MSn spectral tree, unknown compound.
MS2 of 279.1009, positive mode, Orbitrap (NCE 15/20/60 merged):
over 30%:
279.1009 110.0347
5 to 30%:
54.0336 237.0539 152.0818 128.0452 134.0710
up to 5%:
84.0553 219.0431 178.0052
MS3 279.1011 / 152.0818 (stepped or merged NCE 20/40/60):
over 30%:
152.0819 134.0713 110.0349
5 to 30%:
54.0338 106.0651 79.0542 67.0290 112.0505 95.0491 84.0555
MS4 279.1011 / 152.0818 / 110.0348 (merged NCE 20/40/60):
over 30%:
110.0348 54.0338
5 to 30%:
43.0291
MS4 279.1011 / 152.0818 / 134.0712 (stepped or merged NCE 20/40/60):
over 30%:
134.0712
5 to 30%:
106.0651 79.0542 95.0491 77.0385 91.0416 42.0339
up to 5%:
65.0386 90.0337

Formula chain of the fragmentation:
C13H16ClN4O+, minus C6H6ClN gives C7H10N3O+, minus C3H6 gives C4H4N3O+
C13H16ClN4O+, minus C6H6ClN gives C7H10N3O+, minus H2O gives C7H8N3+
ADDUCT	[M+H]+
FORMULA	C13H15ClN4O
SMILES	O=C(Nc1ccc(Cl)cc1)c1cnn(C(C)C)c1N
